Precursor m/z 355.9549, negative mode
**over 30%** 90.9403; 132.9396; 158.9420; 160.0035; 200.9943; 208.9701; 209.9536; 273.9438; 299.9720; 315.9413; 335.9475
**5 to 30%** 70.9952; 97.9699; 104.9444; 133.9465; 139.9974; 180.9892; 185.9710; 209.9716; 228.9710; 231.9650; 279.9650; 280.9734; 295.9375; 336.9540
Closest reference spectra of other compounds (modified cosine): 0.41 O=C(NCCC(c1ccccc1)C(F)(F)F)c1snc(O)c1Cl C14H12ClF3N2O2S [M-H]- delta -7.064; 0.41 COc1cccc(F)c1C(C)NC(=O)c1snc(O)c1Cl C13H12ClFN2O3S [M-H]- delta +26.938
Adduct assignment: [M-H]-
Which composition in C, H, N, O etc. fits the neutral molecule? C10H7ClF3N3O2S2
Main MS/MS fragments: 335.9475 C10H5ClF2N3O2S2-, 315.9413 C10H4ClFN3O2S2-, 299.9720 C10H4F2N3O2S2-, 200.9943 C7H3F2N2OS-, 158.9420 C4ClN2OS-
Which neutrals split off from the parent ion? FH (hydrogen fluoride) to 335.9475
What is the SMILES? C(=O)(NC(c1nc(C)cs1)C(F)(F)F)c1snc(O)c1Cl
Which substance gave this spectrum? 4-chloro-3-hydroxy-N-[2,2,2-trifluoro-1-(4-methyl-1,3-thiazol-2-yl)ethyl]-1,2-thiazole-5-carboxamide
Instrument: Bruker timsTOF Pro 2
CE: 40 eV
CCS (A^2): 185.1
